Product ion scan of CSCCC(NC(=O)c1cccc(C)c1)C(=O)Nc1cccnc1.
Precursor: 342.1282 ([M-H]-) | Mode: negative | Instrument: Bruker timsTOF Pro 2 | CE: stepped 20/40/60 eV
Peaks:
large [30-100%]: [93.046,294.125,342.129]
medium [5-30%]: [174.094,248.080]
small [0-5%]: [160.076]
